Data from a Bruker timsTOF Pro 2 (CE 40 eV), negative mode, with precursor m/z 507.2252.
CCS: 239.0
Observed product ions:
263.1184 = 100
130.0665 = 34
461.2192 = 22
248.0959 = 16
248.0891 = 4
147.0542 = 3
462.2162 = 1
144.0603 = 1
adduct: [M+HCOO]-
formula: C26H30N4O4
smiles: CCOC(=O)N1CCC(NC(=O)c2cn(Cc3ccccc3)nc2-c2ccc(OC)cc2)CC1
name: ethyl 4-[1-benzyl-3-(4-methoxyphenyl)-1H-pyrazole-4-amido]piperidine-1-carboxylate
